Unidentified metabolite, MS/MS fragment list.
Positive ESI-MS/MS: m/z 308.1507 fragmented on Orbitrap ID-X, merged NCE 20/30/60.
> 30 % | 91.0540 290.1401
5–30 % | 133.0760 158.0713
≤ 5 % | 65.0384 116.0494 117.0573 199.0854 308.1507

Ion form [M+H]+; neutral M computed as 308.1507 - 1.0073 = 307.1434.
Searched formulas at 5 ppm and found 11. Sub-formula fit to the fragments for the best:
C17H17N5O +0.4 ppm, 100%
C9H21N7O3S +2.5 ppm, 85%
C14H18FN5O2 -3.4 ppm, 73%
Fragment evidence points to C17H17N5O; deviation +0.4 ppm, 12 rings plus double bonds.
Taking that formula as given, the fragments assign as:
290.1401 C17H16N5+, loss of water (H2O)
158.0713 C9H8N3+, loss of C8H10N2O
91.0540 C7H7+, loss of C10H11N5O; benzyl/tropylium
The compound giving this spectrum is Ogerin, C17H17N5O, SMILES Nc1nc(NCc2ccccc2)nc(-c2ccccc2CO)n1.
